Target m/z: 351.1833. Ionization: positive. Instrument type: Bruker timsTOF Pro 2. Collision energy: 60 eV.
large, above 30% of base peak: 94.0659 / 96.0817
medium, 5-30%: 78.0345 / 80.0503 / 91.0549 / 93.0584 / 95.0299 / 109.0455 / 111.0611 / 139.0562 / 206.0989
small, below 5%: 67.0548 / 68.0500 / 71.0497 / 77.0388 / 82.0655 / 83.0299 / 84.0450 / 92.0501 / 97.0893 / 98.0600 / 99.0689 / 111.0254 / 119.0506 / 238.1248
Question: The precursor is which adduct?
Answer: [M+H]+
Question: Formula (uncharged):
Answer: C17H23FN4O3
Question: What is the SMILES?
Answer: CCn1c(C2CC(OC)CN2CCOc2ccc(F)cc2)n[nH]c1=O
Question: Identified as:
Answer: 4-ethyl-3-[(2S,4S)-1-[2-(4-fluorophenoxy)ethyl]-4-methoxypyrrolidin-2-yl]-4,5-dihydro-1H-1,2,4-triazol-5-one
